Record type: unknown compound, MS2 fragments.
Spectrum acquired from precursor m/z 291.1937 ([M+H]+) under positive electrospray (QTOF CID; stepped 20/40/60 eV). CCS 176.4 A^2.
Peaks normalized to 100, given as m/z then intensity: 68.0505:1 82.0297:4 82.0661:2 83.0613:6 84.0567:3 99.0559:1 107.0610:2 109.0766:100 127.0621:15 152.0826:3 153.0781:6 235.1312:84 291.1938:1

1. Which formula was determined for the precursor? C14H23N6O+
2. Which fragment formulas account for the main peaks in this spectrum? 235.1312 C10H15N6O+, 127.0621 C4H7N4O+, 109.0766 C6H9N2+
3. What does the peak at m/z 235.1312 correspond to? C10H15N6O+
4. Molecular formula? C14H22N6O
5. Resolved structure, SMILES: n1(C)nncc1C(=O)NC(C)c1cn(C(C)(C)C)nc1C
